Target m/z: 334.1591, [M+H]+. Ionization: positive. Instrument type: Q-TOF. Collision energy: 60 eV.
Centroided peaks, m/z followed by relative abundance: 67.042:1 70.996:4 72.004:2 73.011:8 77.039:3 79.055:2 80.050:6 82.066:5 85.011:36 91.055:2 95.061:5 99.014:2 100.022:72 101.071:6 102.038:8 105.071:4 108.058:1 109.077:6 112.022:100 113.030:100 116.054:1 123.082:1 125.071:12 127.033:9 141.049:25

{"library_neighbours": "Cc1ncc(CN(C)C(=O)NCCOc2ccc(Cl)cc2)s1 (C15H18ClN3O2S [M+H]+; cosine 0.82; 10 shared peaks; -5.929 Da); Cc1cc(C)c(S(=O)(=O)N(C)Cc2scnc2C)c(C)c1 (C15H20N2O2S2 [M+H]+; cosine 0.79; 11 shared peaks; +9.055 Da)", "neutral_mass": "333.1511", "formula": "C17H23N3O2S", "fragments": "141.049 C6H9N2S+; 127.033 C5H7N2S+; 113.030 C5H7NS+; 112.022 C5H6NS+; 100.022 C4H6NS+", "smiles": "Cc1cccc(C)c1OCCNC(=O)N(C)Cc1scnc1C"}
